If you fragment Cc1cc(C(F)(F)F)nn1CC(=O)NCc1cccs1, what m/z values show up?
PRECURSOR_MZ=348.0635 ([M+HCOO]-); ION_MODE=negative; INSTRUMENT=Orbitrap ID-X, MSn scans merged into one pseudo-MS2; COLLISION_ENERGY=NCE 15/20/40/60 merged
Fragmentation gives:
{"peakList": [[41.998, 3, "CNO-"], [44.998, 12], [68.996, 33, "CF3-"], [76.019, 4, "C5H2N-"], [78.985, 3], [81.015, 5], [82.996, 14, "C4H3S-"], [101.021, 3], [110.007, 5, "C5H4NS-"], [123.036, 13, "C6H4FN2-"], [129.027, 5, "C5H3F2N2-"], [138.002, 10, "C6H4NOS-"], [143.043, 100, "C6H5F2N2-"], [149.033, 34, "C5H4F3N2-"], [163.049, 60, "C6H6F3N2-"], [302.058, 68, "C12H11F3N3OS-"]]}
